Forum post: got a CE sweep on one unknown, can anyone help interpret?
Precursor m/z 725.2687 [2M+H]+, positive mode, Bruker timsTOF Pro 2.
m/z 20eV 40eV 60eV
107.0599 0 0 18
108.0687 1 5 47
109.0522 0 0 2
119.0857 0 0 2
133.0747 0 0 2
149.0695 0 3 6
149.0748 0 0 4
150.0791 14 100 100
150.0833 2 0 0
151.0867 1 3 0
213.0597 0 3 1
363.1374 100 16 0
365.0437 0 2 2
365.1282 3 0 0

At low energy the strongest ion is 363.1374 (C18H23N2O4S+), but at high energy 150.0791 (C8H10N2O+) outgrows it.
Question: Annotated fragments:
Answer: 363.1374 C18H23N2O4S+, 150.0791 C8H10N2O+, 108.0687 C6H8N2+, 107.0599 C6H7N2+
Question: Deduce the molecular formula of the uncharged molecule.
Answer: C18H22N2O4S
Question: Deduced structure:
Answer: COc1ccc(C(C)C)cc1S(=O)(=O)Nc1ccc(NC(C)=O)cc1
Question: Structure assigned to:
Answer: N-{4-[2-methoxy-5-(propan-2-yl)benzenesulfonamido]phenyl}acetamide
